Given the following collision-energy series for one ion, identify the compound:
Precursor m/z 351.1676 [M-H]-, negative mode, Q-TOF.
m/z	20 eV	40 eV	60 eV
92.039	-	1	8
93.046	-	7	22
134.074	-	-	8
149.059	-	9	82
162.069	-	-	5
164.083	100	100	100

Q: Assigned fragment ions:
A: 164.083 C8H10N3O-; 93.046 C5H5N2-
Q: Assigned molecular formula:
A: C16H24N4O5
Q: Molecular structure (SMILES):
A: COCC(C)(CC(=O)OC)NC(=O)Nc1ccnc(C(=O)N(C)C)c1
